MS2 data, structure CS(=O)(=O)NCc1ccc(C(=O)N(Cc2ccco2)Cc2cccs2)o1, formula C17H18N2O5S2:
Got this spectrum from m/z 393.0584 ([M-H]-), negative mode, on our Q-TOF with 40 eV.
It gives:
strong (>30%): 78.9737 [HNO2S-] 78.9855 [CH3O2S-] 93.9967 [CH4NO2S-] 205.0188
medium (5-30%): 89.0254 94.0341 146.0570 206.0308
